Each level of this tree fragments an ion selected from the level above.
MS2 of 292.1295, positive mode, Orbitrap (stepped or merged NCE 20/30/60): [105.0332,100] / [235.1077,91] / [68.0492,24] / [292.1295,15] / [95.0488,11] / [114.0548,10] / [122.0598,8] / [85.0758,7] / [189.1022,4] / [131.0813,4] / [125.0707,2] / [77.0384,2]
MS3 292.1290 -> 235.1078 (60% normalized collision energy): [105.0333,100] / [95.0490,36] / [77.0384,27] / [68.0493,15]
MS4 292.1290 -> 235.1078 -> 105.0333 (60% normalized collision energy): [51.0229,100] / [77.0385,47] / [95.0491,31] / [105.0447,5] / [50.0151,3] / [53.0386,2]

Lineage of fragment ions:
C14H18N3O4+ -(C2H3NO)-> C12H15N2O3+ -(C5H10N2O2)-> C7H5O+
{"adduct": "[M+H]+", "formula": "C14H17N3O4", "smiles": "NCC(=O)N1CC(NC(=O)c2ccccc2)CC1C(=O)O", "name": "Danegaptide"}
